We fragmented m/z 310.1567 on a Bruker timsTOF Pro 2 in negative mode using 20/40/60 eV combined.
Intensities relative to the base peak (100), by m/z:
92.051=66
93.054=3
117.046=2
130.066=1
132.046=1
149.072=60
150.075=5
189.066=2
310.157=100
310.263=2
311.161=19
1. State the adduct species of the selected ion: [M-H]-
2. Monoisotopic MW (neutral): 311.1634
3. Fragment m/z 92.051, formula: C6H6N-
4. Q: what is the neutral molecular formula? C18H21N3O2
5. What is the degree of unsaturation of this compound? 10
6. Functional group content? amide, aniline nitrogen, benzene ring
7. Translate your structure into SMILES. c1cc(C(=O)NC)ccc1NC(=O)CNc1cccc(C)c1C
8. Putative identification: 4-{2-[(2,3-dimethylphenyl)amino]acetamido}-N-methylbenzamide
